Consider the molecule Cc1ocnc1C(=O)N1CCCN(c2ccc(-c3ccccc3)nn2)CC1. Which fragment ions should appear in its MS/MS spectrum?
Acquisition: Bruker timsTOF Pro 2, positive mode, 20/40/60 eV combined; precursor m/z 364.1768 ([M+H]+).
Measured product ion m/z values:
<pre>
109.040 (27) C5H5N2O+
110.024 (442) C5H4NO2+
139.051 (66) C6H7N2O2+
153.066 (21) C7H9N2O2+
155.061 (35) C10H7N2+
157.077 (27) C10H9N2+
167.080 (71) C8H11N2O2+
184.088 (123) C11H10N3+
198.103 (56) C12H12N3+
210.103 (41) C13H12N3+
212.119 (227) C13H14N3+
255.161 (45) C15H19N4+
364.179 (999) C20H22N5O2+
</pre>
